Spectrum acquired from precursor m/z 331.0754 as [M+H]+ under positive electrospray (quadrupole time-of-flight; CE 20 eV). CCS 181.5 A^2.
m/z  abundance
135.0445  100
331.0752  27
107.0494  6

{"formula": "C16H14N2O4S", "fragments": "107.0494 C7H7O+", "smiles": "COc1cccc(-c2nc(-c3ccc(S(C)(=O)=O)cc3)no2)c1"}
